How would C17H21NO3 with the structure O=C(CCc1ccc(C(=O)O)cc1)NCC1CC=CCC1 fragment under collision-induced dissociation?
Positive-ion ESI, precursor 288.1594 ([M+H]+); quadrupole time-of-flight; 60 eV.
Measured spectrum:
MZ 103.055; rel 100
MZ 77.039; rel 84
MZ 107.050; rel 71
MZ 105.070; rel 60
MZ 79.054; rel 53
MZ 95.086; rel 38
MZ 131.049; rel 33
MZ 67.054; rel 33
MZ 135.045; rel 27
MZ 91.054; rel 26
MZ 93.071; rel 14
MZ 65.039; rel 10
Collision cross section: 172.3
